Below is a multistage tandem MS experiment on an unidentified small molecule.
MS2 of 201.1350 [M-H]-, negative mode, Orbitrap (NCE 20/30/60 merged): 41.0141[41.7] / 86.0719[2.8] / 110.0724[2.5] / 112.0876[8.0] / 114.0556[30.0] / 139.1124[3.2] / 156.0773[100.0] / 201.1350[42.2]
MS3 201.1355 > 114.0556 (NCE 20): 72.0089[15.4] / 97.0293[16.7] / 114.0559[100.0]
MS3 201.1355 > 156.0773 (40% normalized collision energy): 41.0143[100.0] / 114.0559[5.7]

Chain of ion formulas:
C8H17N4O2- -(C3H9N3)-> C5H8NO2-
C8H17N4O2- -(C2H7N)-> C6H10N3O2-
formula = C8H18N4O2
smiles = CN(C)C(N)=NCCCC(N)C(=O)O
name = (2S)-2-amino-5-[(N,N-dimethylcarbamimidoyl)amino]pentanoic acid
